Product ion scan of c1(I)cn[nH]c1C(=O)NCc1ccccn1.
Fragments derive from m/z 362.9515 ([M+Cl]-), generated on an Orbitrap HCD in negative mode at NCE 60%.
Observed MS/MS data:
[65.0139, 24] C3HN2-
[126.9043, 100] I-
[165.9150, 46]
[192.9258, 92] C3H2IN2-
